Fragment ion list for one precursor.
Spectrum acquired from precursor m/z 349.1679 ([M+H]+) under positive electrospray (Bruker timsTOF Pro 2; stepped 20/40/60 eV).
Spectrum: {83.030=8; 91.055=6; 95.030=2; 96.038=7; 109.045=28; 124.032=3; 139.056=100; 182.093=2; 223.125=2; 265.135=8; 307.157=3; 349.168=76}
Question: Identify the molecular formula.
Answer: C17H21FN4O3
Question: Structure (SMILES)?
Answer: COc1ccc(F)c(CN2CCC(NC(C)=O)(c3nc(C)no3)C2)c1
